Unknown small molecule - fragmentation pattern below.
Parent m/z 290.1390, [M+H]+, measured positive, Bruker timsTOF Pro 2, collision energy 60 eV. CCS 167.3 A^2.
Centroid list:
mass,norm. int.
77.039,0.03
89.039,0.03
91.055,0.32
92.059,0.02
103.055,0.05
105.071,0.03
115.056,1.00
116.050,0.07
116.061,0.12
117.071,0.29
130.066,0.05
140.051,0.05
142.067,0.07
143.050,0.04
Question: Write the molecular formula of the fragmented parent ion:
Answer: C16H20NO4+
Question: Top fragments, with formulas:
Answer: 142.067 C10H8N+, 117.071 C9H9+, 116.050 C8H6N+, 115.056 C9H7+, 91.055 C7H7+
Question: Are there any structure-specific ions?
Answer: 91.055 = benzyl/tropylium; 77.039 = phenyl
Question: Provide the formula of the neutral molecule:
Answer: C16H19NO4
Question: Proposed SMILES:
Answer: O=C(O)c1cccc2c1CCN(C(=O)C1CCOCC1)C2
